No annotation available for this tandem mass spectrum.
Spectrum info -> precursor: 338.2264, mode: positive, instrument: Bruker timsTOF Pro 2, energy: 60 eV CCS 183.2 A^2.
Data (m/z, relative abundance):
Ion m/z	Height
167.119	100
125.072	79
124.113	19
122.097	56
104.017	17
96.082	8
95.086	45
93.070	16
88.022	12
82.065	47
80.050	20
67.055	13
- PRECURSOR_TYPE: [M+H]+
- What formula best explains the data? C18H31N3OS
- Exam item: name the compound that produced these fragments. N-[(1-cyclopropylpyrrolidin-3-yl)methyl]-1-thia-4-azaspiro[5.5]undecane-4-carboxamide
- Please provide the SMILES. O=C(NCC1CCN(C2CC2)C1)N1CCSC2(CCCCC2)C1
